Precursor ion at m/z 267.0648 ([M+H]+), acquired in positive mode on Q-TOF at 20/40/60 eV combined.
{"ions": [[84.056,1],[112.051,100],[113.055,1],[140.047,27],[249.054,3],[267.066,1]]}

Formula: C11H11ClN4O2
Fragments: 112.051 C4H6N3O+
Smiles: Cn1ncn(CC(=O)Nc2cccc(Cl)c2)c1=O
